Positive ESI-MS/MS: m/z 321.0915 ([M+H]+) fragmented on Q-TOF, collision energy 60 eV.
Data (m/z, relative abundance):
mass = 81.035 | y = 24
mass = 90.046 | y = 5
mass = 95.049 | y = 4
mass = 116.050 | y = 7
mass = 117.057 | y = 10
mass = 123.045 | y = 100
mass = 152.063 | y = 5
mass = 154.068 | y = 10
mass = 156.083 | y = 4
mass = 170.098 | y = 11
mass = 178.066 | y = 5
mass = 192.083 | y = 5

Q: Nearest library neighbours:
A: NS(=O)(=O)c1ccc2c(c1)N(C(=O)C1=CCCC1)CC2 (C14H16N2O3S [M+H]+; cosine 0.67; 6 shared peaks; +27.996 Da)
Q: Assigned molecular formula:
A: C15H16N2O4S
Q: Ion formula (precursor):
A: C15H17N2O4S+
Q: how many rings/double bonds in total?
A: 9
Q: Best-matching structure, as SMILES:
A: N1(C(=O)c2cc(C)oc2C)CCc2ccc(S(N)(=O)=O)cc21
Q: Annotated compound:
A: 1-(2,5-dimethylfuran-3-carbonyl)-2,3-dihydro-1H-indole-6-sulfonamide
